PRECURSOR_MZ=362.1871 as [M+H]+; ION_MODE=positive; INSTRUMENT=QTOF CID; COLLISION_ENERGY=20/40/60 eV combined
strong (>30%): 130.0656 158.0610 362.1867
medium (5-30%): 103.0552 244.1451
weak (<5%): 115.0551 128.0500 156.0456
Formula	C22H23N3O2
Smiles	O=C(Cc1ccccc1)N1CCN(Cc2cc3ccccc3[nH]c2=O)CC1
